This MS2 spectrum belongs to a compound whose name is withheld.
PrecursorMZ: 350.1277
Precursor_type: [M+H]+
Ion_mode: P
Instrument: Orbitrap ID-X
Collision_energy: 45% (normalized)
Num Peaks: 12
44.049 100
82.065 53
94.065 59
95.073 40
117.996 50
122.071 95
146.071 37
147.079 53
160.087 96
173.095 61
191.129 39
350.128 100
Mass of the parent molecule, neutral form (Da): 349.1209. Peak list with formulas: 173.095 C10H11N3+; 160.087 C9H10N3+; 147.079 C8H9N3+; 122.071 C6H8N3+; 117.996 C3H4NO2S+; 94.065 C6H8N+; 82.065 C5H8N+; 44.049 C2H6N+. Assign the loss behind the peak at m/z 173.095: C5H9N2O3S. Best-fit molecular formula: C15H19N5O3S. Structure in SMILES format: Cc1noc(C)c1S(=O)(=O)N1CC2CN(c3cnccn3)CC2C1.
